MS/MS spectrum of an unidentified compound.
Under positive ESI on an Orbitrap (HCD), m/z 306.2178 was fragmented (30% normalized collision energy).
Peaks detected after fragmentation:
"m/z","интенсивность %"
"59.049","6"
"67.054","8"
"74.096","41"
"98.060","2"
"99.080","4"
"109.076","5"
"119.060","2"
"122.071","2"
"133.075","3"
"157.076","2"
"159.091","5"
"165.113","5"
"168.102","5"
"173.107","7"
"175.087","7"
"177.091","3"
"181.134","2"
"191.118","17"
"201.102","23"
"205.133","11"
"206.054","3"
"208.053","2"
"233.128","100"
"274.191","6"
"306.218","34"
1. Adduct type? [M+H]+
2. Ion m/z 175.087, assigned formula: C10H11N2O+
3. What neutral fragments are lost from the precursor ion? C4H11N (diethylamine) to 233.128
4. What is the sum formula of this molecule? C17H27N3O2
5. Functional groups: amide; methoxy; pyrazole
6. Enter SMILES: CCN(CC)C(=O)C1C2CCC1(c1ccnn1CCOC)C2
